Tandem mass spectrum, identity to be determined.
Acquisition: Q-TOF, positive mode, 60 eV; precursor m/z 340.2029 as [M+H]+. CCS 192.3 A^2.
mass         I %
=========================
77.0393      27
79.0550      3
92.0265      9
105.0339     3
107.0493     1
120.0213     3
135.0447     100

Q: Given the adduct [M+H]+, what is the neutral mass? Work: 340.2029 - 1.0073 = 339.1956 Da.
Of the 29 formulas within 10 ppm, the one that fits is C20H25N3O2 (+2.8 ppm, RDBE 10).
The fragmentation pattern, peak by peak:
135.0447 C8H7O2+, loss of C12H19N3; methylenedioxybenzyl or methoxybenzoyl
79.0550 C6H7+, loss of C14H19N3O2
77.0393 C6H5+, loss of C14H21N3O2; phenyl
Assign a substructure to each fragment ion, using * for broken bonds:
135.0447 *C(=O)c1ccccc1OC
With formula C20H25N3O2, the structure that explains the spectrum is COc1ccccc1C(=O)Nc1ccc(CN2CCN(C)CC2)cc1.
